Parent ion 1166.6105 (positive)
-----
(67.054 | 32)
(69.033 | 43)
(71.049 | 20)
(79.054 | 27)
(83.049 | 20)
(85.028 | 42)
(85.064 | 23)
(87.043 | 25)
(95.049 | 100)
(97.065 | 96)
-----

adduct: [M+NH4]+
formula: C59H88O22
class: Lipids and lipid-like molecules > Steroids and steroid derivatives > Steroidal glycosides
smiles: COC1CC(OC2CCC3(C)C(=CCC4C3C(OC(C)=O)C(OC(=O)C=Cc3ccccc3)C3(C)C(C(C)O)CCC43O)C2)OC(C)C1OC1CC(OC)C(OC2OC(C)C(OC3OC(CO)C(O)C(O)C3O)C(OC)C2O)C(C)O1
instrument: Orbitrap ID-X
collision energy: NCE 60
